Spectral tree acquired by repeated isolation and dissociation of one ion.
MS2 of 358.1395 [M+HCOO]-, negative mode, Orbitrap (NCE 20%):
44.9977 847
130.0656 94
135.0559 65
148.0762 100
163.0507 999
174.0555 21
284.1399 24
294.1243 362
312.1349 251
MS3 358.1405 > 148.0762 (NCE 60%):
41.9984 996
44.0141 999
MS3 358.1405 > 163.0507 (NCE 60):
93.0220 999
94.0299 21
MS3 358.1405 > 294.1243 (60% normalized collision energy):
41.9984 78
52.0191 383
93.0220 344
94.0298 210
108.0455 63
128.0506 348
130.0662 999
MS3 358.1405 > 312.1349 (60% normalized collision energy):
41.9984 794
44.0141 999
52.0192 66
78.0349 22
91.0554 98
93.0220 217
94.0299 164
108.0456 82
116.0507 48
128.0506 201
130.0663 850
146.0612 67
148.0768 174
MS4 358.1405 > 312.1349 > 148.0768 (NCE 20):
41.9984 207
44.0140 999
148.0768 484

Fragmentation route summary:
C18H20N3O5- -(C9H10N2O4)-> C9H10NO-
C18H20N3O5- -(C10H13NO3)-> C8H7N2O2-
C18H20N3O5- -(CH4O3)-> C17H16N3O2-
C18H20N3O5- -(CH2O2)-> C17H18N3O3- -(C8H8N2O2)-> C9H10NO-
What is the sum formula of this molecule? C17H19N3O3. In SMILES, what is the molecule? COc1cc(CNC(=O)NC2c3ccccc3CC2O)ccn1.
